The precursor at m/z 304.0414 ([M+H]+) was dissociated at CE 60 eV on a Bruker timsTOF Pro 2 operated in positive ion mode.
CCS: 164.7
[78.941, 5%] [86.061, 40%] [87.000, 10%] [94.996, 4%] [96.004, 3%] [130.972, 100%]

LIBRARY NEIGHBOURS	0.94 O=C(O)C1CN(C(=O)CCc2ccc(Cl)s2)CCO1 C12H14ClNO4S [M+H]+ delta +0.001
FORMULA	C12H14ClNO4S
GROUPS	carboxylic acid, amide, morpholine, thiophene, aryl chloride
SMILES	O=C(O)C1COCCN1C(=O)CCc1ccc(Cl)s1
